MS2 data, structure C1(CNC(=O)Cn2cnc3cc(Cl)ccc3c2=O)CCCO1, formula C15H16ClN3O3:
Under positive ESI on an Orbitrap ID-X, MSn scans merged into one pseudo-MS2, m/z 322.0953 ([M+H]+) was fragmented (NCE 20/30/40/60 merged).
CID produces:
strong (>30%): 100.0181 163.0056 [C8H4ClN2+] 193.0163 [C9H6ClN2O+] 211.0269 221.0112 [C10H6ClN2O2+]
medium (5-30%): 44.0494 [C2H6N+] 102.0912 [C5H12NO+] 118.0286 135.9948 154.0053 163.9897 [C8H3ClNO+] 164.0009 181.0163 [C8H6ClN2O+] 322.0949 [C15H17ClN3O3+]
weak (<5%): 56.0494 [C3H6N+] 67.0541 [C5H7+] 70.0650 [C4H8N+] 84.0806 [C5H10N+] 126.0104 142.0862 [C7H12NO2+]
